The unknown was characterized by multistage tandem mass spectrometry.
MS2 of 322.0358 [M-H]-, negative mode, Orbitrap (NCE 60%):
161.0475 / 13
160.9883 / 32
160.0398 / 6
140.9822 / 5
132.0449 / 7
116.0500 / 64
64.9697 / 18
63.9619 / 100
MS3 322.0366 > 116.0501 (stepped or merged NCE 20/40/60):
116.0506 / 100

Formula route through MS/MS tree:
C12H11F3NO4S- -(C4H5F3O4S)-> C8H6N-
FORMULA	C12H12F3NO4S
SMILES	O=C(O)c1ccc2c(c1)CCN2S(=O)(=O)CCC(F)(F)F
